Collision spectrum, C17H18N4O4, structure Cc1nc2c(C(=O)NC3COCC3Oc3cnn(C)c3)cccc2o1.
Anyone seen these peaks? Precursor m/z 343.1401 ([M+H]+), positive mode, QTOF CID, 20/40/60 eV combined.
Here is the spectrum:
abundant: 160.0399
less abundant: 91.0184, 106.0294, 132.0449, 167.0820, 325.1303, 343.1409
low abundance: 104.0501, 159.0557, 177.0662, 178.0503
